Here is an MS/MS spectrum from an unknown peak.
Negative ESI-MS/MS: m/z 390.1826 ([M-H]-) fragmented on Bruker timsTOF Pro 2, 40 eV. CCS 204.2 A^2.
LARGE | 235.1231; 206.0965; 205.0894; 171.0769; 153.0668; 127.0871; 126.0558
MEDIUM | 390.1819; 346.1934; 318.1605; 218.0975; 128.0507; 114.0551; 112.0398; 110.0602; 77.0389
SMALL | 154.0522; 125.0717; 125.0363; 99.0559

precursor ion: C23H24N3O3-
fragments: 235.1231 C16H15N2-; 218.0975 C16H12N-; 206.0965 C15H12N-; 171.0769 C7H11N2O3-; 153.0668 C7H9N2O2-; 127.0871 C6H11N2O-; 126.0558 C6H8NO2-; 114.0551 C5H8NO2-
formula: C23H25N3O3
rdbe: 13
smiles: O=C(CN1CCCC1C(=O)O)NCC(c1ccccc1)c1c[nH]c2ccccc12
name: (2R)-1-({[2-(1H-indol-3-yl)-2-phenylethyl]carbamoyl}methyl)pyrrolidine-2-carboxylic acid
